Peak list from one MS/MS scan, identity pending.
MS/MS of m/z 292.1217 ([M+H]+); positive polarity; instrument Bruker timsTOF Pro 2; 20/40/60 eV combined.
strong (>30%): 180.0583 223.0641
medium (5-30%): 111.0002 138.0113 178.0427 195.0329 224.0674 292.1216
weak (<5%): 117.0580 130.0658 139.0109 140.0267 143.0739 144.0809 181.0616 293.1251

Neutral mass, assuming [M+H]+: 292.1217 - 1.0073 = 291.1144 Da.
Elemental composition C15H18ClN3O (+2.0 ppm, RDBE 8), picked from 30 formulas within 10 ppm.
Fragment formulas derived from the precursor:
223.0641 C11H12ClN2O+, loss of C4H7N
195.0329 C9H8ClN2O+, loss of C6H11N
180.0583 C10H11ClN+, loss of C5H8N2O
178.0427 C10H9ClN+, loss of C5H10N2O
138.0113 C7H5ClN+, loss of C8H14N2O
117.0580 C8H7N+, loss of C7H12ClN2O
111.0002 C6H4Cl+, loss of C9H15N3O
Fragment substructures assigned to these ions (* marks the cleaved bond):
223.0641 *C(=O)NC1CCN(c2ccc(Cl)cc2)C1
180.0583 *C1CCN(c2ccc(Cl)cc2)C1
178.0427 *C1CCN(c2ccc(Cl)cc2)C1
111.0002 *c1ccc(Cl)cc1
Taken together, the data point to N-[1-(4-chlorophenyl)pyrrolidin-3-yl]-3-methylideneazetidine-1-carboxamide (C15H18ClN3O; C=C1CN(C(=O)NC2CCN(c3ccc(Cl)cc3)C2)C1).
